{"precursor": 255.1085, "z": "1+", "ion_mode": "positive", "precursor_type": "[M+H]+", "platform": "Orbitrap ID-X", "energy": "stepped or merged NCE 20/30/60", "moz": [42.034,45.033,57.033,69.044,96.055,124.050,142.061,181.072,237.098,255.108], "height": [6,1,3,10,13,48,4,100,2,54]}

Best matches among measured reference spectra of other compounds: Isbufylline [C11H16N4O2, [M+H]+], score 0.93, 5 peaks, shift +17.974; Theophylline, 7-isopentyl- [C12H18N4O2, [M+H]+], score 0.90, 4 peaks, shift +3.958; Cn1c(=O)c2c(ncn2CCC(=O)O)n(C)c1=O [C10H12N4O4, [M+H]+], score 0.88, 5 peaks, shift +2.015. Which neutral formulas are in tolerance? C10H22O3S2 (+0.7 ppm), C10H14N4O4 (-1.1 ppm), C9H18O8 (+4.2 ppm), C11H15FN4S (+4.2 ppm); 7 CHNOPSFCl formulas within 5 ppm. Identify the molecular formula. C10H14N4O4. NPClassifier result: Alkaloids / Pseudoalkaloids / Purine alkaloids. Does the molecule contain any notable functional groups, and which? alcohol, imidazole, pyrimidine. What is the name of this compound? dyphylline. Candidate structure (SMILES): Cn1c(=O)c2c(ncn2CC(O)CO)n(C)c1=O.
